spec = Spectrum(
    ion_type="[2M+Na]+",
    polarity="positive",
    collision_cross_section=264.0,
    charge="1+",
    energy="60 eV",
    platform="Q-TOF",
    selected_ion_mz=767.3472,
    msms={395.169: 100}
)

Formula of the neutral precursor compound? C19H24N4O4. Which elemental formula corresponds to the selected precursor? C38H48N8NaO8+. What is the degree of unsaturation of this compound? 10.
